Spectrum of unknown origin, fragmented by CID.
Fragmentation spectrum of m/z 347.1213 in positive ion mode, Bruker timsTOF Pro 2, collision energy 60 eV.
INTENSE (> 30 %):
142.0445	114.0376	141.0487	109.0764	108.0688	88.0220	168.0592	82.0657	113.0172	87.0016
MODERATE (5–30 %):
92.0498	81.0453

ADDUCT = [M+H]+
FORMULA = C13H22N4O3S2
RDBE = 5
NAME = 4-{[1-(3-ethyl-1,2,4-thiadiazol-5-yl)piperidin-3-yl]sulfonyl}morpholine
SMILES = CCc1nsc(N2CCCC(S(=O)(=O)N3CCOCC3)C2)n1
